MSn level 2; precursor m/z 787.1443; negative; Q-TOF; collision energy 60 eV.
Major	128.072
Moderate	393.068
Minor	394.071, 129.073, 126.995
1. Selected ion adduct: [2M-H]-
2. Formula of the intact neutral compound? C18H19ClN2O4S
3. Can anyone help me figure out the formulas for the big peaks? 128.072 C6H10NO2-
4. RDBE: 10
5. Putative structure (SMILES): CC1(C(=O)O)CCN(C(=O)Cc2csc(COc3ccc(Cl)cc3)n2)C1
